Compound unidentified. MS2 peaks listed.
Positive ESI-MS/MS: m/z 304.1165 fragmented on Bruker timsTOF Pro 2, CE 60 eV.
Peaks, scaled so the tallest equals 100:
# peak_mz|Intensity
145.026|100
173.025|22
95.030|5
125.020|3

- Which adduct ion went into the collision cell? [M+H]+
- Monoisotopic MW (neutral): 303.1082
- Can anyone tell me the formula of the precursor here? C14H17F3NO3+
- Give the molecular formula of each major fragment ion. 173.025 C10H5O3+; 145.026 C7H4F3+
- How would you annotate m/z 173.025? C10H5O3+
- Interpret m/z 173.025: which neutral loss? C4H12F3N
- Formula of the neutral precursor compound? C14H16F3NO3
- Rings/DBs: 6
- Contained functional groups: carboxylic acid, amide, benzene ring, trifluoromethyl
- Best-matching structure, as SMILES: OC(=O)CCN(C(=O)c1ccc(C(F)(F)F)cc1)C(C)C
- Proposed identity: 3-[N-(propan-2-yl)-1-[4-(trifluoromethyl)phenyl]formamido]propanoic acid
